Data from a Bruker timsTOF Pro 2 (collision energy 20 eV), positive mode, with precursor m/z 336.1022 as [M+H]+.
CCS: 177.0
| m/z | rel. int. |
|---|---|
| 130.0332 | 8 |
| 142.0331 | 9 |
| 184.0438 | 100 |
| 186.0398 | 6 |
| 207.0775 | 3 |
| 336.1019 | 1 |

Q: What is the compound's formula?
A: C15H17N3O4S
Q: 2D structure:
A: [O-][N+](=O)c1cccc(N(C)C(=O)CCn2c(C)c(C)sc2=O)c1
